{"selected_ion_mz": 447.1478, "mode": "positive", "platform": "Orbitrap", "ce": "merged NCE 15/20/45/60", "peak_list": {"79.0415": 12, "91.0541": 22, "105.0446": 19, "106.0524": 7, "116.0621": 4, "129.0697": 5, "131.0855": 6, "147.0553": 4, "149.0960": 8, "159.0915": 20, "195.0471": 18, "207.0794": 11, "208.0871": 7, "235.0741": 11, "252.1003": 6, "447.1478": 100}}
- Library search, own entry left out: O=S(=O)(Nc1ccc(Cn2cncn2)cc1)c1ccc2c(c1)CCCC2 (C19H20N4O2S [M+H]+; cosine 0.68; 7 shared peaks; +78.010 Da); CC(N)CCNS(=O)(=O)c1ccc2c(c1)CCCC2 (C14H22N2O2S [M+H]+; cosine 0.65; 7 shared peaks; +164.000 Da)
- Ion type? [M+H]+
- Give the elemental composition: C24H22N4O3S
- Precursor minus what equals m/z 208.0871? C11H13NO3S
- Structure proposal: O=S(=O)(Nc1ccccc1Cc1nc(-c2cccnc2)no1)c1ccc2c(c1)CCCC2
